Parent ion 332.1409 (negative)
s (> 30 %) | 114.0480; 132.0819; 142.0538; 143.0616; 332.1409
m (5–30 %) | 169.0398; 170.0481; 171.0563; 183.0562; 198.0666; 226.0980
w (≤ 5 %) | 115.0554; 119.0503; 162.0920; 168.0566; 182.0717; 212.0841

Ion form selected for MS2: [M-H]-. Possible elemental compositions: C9H24FN5O5S (-0.1 ppm), C14H24ClF4NO (-0.2 ppm), C20H19N3O2 (+1.3 ppm), C15H25FNO4P (-7.0 ppm); 48 CHNOPSFCl formulas within 10 ppm. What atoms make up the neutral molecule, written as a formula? C20H19N3O2. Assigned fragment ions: 170.0481 C10H6N2O-, 143.0616 C9H7N2-, 142.0538 C9H6N2-, 132.0819 C9H10N-, 114.0480 C9H6-. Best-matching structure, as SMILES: O=C(c1c[nH]nc1-c1ccccc1)N1CCOC(c2ccccc2)C1. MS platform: Bruker timsTOF Pro 2. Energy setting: 40 eV. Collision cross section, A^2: 181.8.
